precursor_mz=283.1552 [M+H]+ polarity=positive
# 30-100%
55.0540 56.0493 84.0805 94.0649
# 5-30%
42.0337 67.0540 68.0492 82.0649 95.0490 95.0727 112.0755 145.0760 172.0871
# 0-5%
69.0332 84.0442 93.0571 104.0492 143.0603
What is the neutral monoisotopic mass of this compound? 282.1481. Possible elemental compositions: C16H18N4O (-0.5 ppm), C16H26S2 (+1.2 ppm), C8H20ClFN8 (-1.5 ppm), C13H27FOS2 (-2.9 ppm), C13H19FN4O2 (-4.5 ppm); 10 CHNOPSFCl formulas within 5 ppm. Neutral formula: C16H18N4O. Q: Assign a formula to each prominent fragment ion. 172.0871 C10H10N3+; 112.0755 C6H10NO+; 94.0649 C6H8N+; 84.0805 C5H10N+; 67.0540 C5H7+; 56.0493 C3H6N+; 55.0540 C4H7+; 42.0337 C2H4N+. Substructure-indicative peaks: 84.0805 = tetrahydropyridinium (piperidine type). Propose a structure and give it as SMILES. O=C(Nc1cnc(-c2ccccc2)nc1)C1CCNCC1. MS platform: Orbitrap ID-X. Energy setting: NCE 60.
